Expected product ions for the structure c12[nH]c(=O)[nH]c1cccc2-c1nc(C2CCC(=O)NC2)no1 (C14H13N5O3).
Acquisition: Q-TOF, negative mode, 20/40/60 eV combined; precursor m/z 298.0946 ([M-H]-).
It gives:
STRONG, 30-100%: m/z 132.033; 157.028; 200.034; 255.089 [C13H11N4O2-]; 298.094 [C14H12N5O3-]
MEDIUM, 5-30%: m/z 129.034; 174.031; 197.061; 212.083; 227.057 [C11H7N4O2-]
WEAK, 0-5%: m/z 199.063 [C10H7N4O-]; 238.063 [C13H8N3O2-]
